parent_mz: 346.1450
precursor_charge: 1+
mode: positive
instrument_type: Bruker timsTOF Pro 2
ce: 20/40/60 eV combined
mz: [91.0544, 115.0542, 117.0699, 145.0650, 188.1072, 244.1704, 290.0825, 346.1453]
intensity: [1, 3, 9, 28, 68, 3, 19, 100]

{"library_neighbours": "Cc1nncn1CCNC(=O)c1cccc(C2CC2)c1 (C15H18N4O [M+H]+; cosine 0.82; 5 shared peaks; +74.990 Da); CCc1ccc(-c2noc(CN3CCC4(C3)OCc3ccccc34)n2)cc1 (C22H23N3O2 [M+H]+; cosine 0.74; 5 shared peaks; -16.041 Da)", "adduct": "[M+Na]+", "candidate_formulas": "C17H25NO3S (+0.8 ppm), C18H18FN5 (+3.6 ppm), C13H21N7OS (+9.1 ppm); 27 CHNOPSFCl formulas within 10 ppm", "formula": "C17H25NO3S", "groups": "amide, sulfone, benzene ring", "smiles": "CC(C)(C)N(CCS(C)(=O)=O)C(=O)c1ccc2c(c1)CCC2"}
